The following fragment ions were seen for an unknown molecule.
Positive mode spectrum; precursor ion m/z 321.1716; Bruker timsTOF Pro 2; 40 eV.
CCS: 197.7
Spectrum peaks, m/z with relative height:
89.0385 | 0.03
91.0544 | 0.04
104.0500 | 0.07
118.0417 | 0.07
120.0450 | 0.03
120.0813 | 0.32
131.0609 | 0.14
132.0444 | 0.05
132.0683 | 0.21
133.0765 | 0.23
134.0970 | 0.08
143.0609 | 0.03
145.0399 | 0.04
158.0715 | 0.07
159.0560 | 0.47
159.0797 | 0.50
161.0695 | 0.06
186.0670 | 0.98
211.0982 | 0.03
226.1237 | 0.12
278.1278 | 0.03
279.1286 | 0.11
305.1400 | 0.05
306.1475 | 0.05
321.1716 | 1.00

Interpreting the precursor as [M+H]+ gives M = 321.1716 - 1.0073, i.e. 320.1643 Da.
There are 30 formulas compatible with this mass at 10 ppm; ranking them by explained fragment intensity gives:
C19H20N4O +1.9 ppm, 96%
C16H21FN4O2 -1.7 ppm, 94%
C16H24N4OS -8.6 ppm, 94%
C17H25N2O2P -3.3 ppm, 81%
On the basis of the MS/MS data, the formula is C19H20N4O (+1.9 ppm; 12 rings and double bonds).
Fragment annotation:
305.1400 C18H17N4O+, loss of CH4
186.0670 C10H8N3O+, loss of C9H13N
158.0715 C9H8N3+, loss of C10H13NO
134.0970 C9H12N+, loss of C10H9N3O
132.0444 C8H6NO+, loss of C11H15N3
120.0813 C8H10N+, loss of C11H11N3O
104.0500 C7H6N+, loss of C12H15N3O
Confirmed: Cc1cc(C(=O)Nc2ccc(C(C)C)cc2)ccc1-n1cncn1 (C19H20N4O).
